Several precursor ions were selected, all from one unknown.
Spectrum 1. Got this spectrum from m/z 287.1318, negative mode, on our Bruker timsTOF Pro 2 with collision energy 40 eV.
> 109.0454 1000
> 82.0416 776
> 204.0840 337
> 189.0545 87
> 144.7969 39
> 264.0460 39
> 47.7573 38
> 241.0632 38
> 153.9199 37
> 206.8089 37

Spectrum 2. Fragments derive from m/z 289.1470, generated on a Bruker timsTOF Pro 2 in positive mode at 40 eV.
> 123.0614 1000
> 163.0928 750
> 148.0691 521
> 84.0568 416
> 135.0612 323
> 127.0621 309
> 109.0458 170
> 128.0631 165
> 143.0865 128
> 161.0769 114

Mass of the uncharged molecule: 288.1391 from 287.1318 as [M-H]-, 288.1397 from 289.1470 as [M+H]+.
formula	C15H17FN4O
fragments	from the [M+H]+ precursor, 163.0928 C11H12F+; 148.0691 C10H9F+; 135.0612 C9H8F+; 123.0614 C8H8F+; 84.0568 C3H6N3+
smiles	Cc1cc(C(NC(=O)c2cnnn2C)C2CC2)ccc1F
